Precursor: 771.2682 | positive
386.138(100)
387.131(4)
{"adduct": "[2M+H]+", "formula": "C16H23N3O6S", "fragments": "386.138 C16H24N3O6S+", "instrument": "Bruker timsTOF Pro 2", "collision_energy": "20 eV", "ccs": "238.4"}
